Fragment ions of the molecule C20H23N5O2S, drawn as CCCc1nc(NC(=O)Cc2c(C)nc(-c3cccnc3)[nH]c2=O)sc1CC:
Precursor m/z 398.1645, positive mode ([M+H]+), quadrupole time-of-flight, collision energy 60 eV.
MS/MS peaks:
87.026;23, 95.086;24, 96.045;74, 105.045;319, 127.033;125, 128.041;73, 129.047;44, 141.049;68, 142.056;198, 143.061;109, 157.076;30, 158.084;25, 171.096;425, 172.093;105, 173.090;21, 200.082;999
CCS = 203.2
